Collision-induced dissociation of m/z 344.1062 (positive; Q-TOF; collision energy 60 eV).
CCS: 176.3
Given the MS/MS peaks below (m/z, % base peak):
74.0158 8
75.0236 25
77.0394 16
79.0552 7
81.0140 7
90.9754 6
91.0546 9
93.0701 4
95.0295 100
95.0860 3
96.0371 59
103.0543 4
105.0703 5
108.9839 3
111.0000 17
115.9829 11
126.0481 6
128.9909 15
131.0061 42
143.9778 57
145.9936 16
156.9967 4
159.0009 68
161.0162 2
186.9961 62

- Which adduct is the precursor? [M+H]+
- What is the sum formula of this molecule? C16H19ClFNO4
- SMILES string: COc1cc(Cl)c(F)c(C(=O)NC2CC(O)C23CCOCC3)c1
